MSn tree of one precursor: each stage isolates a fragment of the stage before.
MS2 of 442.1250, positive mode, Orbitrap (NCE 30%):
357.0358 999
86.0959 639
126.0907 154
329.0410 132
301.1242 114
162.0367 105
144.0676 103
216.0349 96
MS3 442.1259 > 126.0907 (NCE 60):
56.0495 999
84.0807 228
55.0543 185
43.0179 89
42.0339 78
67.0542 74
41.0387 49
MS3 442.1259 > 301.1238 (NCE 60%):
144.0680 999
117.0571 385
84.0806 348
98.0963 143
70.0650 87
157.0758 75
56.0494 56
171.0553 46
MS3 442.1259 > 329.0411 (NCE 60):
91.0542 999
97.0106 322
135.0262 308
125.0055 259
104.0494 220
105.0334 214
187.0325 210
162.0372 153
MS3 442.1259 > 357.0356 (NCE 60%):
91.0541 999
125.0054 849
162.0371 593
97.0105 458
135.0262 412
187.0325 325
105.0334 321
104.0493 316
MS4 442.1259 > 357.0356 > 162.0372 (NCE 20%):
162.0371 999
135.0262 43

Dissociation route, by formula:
C22H24N3O3S2+ -(C15H12N2O2S2)-> C7H12NO+
C22H24N3O3S2+ -(C6H11NO)-> C16H13N2O2S2+
C22H24N3O3S2+ -(C5H11N)-> C17H13N2O3S2+
adduct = [M+H]+
formula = C22H23N3O3S2
smiles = O=C(CSc1nc(-c2ccccc2)[nH]c1S(=O)(=O)c1ccccc1)N1CCCCC1
